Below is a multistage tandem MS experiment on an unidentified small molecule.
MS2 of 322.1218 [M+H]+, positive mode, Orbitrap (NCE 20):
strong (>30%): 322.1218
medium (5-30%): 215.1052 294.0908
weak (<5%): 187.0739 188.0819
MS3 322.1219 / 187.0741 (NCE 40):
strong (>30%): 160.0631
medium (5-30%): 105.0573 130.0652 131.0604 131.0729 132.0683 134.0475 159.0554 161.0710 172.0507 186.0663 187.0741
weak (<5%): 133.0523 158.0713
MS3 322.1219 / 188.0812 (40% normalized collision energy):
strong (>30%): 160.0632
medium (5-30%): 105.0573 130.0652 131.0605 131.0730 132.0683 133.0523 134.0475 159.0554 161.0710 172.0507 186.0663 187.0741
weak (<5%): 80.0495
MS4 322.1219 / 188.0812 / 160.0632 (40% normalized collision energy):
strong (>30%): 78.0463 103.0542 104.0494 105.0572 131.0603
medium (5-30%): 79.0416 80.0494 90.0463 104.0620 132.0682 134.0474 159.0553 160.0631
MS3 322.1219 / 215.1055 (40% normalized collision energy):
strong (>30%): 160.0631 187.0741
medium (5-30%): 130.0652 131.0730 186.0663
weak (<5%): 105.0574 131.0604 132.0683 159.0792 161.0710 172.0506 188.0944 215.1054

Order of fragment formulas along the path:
C15H20N3O3S+, minus C5H11O2S gives C10H9N3O+
C15H20N3O3S+, minus C5H10O2S gives C10H10N3O+, minus CH2N gives C9H8N2O+
Which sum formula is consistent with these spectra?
C15H19N3O3S
Which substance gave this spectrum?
N-[3-(6-ethoxypyridazin-3-yl)phenyl]propane-1-sulfonamide
Give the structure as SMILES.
CCCS(=O)(=O)Nc1cccc(-c2ccc(OCC)nn2)c1
